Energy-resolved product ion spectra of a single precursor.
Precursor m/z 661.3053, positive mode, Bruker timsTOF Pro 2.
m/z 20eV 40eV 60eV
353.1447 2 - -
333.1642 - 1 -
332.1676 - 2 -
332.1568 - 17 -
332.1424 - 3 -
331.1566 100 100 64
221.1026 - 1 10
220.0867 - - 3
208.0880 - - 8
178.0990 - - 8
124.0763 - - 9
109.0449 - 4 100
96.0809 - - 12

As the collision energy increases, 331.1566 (C17H20FN4O2+) gives way to 109.0449 (C7H6F+) as the dominant ion.
adduct: [2M+H]+
fragments: 331.1566 C17H20FN4O2+, 221.1026 C10H13N4O2+, 109.0449 C7H6F+, 96.0809 C6H10N+
formula: C17H19FN4O2
smiles: O=C(Cc1noc(C23CCC2CNC3)n1)NCc1ccccc1F
name: rac-2-{5-[(1R,5R)-3-azabicyclo[3.2.0]heptan-1-yl]-1,2,4-oxadiazol-3-yl}-N-[(2-fluorophenyl)methyl]acetamide
